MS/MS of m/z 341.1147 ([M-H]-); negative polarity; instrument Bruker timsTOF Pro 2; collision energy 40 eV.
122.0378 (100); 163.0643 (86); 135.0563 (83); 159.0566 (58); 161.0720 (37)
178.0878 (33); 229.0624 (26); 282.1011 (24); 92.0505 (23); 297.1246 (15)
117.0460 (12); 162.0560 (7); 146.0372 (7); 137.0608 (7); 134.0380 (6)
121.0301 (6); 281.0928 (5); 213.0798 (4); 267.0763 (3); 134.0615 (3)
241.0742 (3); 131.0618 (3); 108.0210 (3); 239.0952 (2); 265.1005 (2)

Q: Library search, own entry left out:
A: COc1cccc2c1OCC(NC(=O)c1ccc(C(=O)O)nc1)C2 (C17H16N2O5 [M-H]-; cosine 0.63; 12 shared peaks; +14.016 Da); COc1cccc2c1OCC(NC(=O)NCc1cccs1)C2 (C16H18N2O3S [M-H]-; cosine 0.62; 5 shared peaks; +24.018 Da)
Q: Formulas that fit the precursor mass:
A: C10H20ClFN6O4 (+0.3 ppm), C18H18N2O5 (+1.2 ppm), C19H19FN2OS (+5.2 ppm), C18H18F4O2 (-6.8 ppm), C18H19ClN4O (-8.1 ppm); 77 CHNOPSFCl formulas within 10 ppm
Q: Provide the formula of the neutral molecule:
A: C18H18N2O5
Q: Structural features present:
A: carboxylic acid, amide, methoxy, benzene ring, pyridine
Q: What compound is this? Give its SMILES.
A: C1Oc2c(cccc2OC)CC1NC(=O)c1ccc(C(=O)O)c(C)n1
